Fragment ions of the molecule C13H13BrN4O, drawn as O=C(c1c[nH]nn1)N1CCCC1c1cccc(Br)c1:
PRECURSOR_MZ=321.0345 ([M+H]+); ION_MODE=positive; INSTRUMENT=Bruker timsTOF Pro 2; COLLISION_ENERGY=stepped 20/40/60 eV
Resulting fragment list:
m/z = 130.0782,129.0707,128.0625,224.0076,321.0350,223.9716,115.0551,96.0193,208.9972,125.0463,117.0583,195.9761,276.0028,213.1029,168.9650,168.0807
int = 100,76,62,56,46,43,39,39,32,22,19,19,15,14,10,8
assignment = C10H10+,C10H9+,C10H8+,C10H11BrN+,C13H14BrN4O+,C9H7BrNO+,C9H7+,C3H2N3O+,C10H10Br+,C4H5N4O+,-,C8H7BrN+,-,-,C7H6Br+,-
CCS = 164.1
